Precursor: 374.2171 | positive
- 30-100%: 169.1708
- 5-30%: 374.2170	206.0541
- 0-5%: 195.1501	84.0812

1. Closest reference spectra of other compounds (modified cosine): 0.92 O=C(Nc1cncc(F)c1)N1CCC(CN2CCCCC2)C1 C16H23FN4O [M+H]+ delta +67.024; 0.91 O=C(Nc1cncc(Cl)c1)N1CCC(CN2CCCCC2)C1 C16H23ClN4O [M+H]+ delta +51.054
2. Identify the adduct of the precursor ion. [M+H]+
3. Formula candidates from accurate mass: C17H26F3N5O (+2.4 ppm), C19H32FNO3S (+3.0 ppm), C15H32FNO8 (-3.7 ppm), C17H32ClN5S (+8.4 ppm), C17H31F4NOS (+9.6 ppm); 43 CHNOPSFCl formulas within 10 ppm
4. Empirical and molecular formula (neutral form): C17H26F3N5O
5. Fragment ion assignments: 206.0541 C7H7F3N3O+, 169.1708 C10H21N2+
6. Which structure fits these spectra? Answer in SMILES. Cc1cc(NC(=O)N2CCC(N3CCCCC3)CC2)nn1CC(F)(F)F
7. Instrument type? Bruker timsTOF Pro 2
8. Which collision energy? 20 eV
9. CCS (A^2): 180.0
